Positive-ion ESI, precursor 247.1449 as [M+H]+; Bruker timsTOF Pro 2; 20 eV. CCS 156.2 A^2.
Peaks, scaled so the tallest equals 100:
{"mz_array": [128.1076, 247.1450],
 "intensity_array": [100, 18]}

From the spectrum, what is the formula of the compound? C14H18N2O2
Molecular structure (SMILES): CC1CN(Cc2nc3ccccc3o2)C(C)CO1
